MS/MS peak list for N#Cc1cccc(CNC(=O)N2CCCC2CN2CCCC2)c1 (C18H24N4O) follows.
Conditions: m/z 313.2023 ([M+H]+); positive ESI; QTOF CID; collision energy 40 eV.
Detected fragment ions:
mz:
72.0810 84.0810 116.0496 155.1546 181.1341 242.1290
Abund:
7 100 18 9 2 33
ion:
[C4H10N+] [C5H10N+] [C8H6N+] [C9H19N2+] [C10H17N2O+] [C14H16N3O+]
